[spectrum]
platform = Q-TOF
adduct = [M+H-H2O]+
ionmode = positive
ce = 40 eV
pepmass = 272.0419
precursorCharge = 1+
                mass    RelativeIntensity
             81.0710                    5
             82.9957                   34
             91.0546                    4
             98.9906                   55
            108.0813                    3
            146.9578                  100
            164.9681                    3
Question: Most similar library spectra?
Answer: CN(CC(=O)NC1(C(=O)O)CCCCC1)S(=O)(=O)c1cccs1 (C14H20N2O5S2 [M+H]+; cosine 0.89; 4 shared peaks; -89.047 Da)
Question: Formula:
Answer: C11H15NO4S2
Question: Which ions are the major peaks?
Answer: 146.9578 C4H3O2S2+; 82.9957 C4H3S+; 81.0710 C6H9+
Question: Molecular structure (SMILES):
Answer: O=C(O)CC1CCC(NS(=O)(=O)c2cccs2)C1
